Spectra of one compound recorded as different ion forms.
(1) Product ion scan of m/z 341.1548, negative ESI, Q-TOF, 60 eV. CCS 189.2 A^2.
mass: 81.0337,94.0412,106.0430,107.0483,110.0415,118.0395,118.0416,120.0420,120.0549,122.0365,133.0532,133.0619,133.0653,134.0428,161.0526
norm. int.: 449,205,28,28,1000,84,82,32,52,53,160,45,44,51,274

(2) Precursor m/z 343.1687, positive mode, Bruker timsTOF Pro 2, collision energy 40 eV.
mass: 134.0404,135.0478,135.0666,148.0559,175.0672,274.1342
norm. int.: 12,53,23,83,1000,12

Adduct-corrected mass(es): 342.1621 from 341.1548 as [M-H]-, 342.1614 from 343.1687 as [M+H]+.
What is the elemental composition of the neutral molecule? C17H19FN6O
Which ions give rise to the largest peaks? from the [M-H]- precursor, 161.0526 C9H6FN2-, 122.0365 C5H4N3O-, 118.0395 C6H4N3-, 94.0412 C4H4N3-, 81.0337 C5H5O-
2D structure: COC1CC(c2ncn[nH]2)N(Cc2ccn(-c3ccc(F)cc3)n2)C1
